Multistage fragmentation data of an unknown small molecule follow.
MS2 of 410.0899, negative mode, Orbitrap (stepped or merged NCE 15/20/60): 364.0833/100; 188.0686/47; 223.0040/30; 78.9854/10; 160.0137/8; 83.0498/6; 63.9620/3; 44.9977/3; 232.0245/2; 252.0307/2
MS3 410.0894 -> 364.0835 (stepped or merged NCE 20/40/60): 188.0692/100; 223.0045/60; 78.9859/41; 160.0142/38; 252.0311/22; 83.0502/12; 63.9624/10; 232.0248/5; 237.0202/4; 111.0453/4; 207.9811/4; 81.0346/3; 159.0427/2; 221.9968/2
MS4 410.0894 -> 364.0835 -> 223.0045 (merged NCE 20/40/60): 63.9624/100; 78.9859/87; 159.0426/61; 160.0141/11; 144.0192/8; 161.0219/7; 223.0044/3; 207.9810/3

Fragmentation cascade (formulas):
C16H19F3NO6S- -(CH2O2)-> C15H17F3NO4S- -(C7H11NO2)-> C8H6F3O2S-
adduct: [M+HCOO]-
formula: C15H18F3NO4S
smiles: CS(=O)(=O)c1cc(CNC(=O)C2(O)CCCC2)cc(C(F)(F)F)c1
